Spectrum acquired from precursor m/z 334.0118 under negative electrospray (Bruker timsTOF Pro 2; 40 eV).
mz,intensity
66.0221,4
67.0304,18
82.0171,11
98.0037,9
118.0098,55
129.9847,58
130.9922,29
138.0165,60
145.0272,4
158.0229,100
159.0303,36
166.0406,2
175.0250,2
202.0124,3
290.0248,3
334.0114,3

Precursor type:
[M-H]-
Monoisotopic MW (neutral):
335.0188
Report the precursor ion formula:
C11H7F3N3O4S-
Annotate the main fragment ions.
159.0303 C7H4F3N-; 158.0229 C7H3F3N-; 138.0165 C7H2F2N-; 130.9922 C3H3N2O2S-; 129.9847 C3H2N2O2S-
Formula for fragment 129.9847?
C3H2N2O2S-
Neutral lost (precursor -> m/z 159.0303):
C4H3N2O4S
So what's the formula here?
C11H8F3N3O4S
IHD?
8
Detected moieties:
carboxylic acid, aniline nitrogen, sulfonamide, benzene ring, pyrazole, trifluoromethyl
Putative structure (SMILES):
O=C(O)c1cc(NS(=O)(=O)c2cn[nH]c2)cc(C(F)(F)F)c1
